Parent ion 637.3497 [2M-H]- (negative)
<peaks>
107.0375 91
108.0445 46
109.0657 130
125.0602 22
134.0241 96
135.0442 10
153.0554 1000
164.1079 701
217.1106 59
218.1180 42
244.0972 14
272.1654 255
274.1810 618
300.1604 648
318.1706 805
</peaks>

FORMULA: C18H25NO4
SMILES: CCC(C)Oc1cccc(NC(=O)C2CCCCC2C(=O)O)c1
INSTRUMENT: Bruker timsTOF Pro 2
COLLISION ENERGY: 60 eV
CCS: 247.4
